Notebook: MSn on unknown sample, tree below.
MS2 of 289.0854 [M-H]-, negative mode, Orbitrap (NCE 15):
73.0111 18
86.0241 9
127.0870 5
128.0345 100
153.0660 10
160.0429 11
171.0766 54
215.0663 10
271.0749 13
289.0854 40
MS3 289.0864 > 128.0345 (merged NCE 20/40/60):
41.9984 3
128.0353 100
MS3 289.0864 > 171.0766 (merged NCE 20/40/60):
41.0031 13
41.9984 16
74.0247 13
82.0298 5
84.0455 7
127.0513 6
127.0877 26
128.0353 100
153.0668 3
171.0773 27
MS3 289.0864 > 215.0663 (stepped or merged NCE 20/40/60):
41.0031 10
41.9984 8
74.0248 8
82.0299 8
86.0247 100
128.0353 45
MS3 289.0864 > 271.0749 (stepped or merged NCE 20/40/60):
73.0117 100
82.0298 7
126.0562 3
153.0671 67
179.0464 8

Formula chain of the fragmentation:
C11H17N2O5S- -(C6H11NO2S)-> C5H6NO3-
C11H17N2O5S- -(C4H6O2S)-> C7H11N2O3-
C11H17N2O5S- -(C3H6S)-> C8H11N2O5-
C11H17N2O5S- -(H2O)-> C11H15N2O4S-
Identify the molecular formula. C11H18N2O5S
What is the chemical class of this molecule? Carboxylic acids and derivatives
Metabolite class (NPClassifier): Amino acids and Peptides / Small peptides / Dipeptides
Annotation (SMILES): O=C(CCC(N)C(=O)O)NC(CSCC=C)C(=O)O
Proper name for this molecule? gamma-Glutamyl-S-allylcysteine
Taxonomic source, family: Amaryllidaceae
